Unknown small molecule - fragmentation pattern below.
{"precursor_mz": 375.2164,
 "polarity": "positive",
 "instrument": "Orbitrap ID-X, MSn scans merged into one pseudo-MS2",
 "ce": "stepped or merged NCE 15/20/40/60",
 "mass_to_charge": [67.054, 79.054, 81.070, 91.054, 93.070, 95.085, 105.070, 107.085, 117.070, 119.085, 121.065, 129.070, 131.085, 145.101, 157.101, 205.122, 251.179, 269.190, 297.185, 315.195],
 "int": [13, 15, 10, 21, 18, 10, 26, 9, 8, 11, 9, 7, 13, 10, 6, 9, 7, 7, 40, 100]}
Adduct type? [M+H-H2O]+. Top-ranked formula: C22H32O6. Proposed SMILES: CC(=O)OCC12CCC(C)C(C)(CCC3=CC(=O)OC3)C1CC(O)C=C2CO. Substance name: Blinin.
